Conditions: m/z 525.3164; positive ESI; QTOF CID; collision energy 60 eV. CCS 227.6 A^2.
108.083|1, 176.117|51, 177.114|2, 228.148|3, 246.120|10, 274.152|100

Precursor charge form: [2M+Na]+. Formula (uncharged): C13H21N3O2. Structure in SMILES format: c1cc(NC(=O)C2(O)CCC2)nn1CCC(C)C.
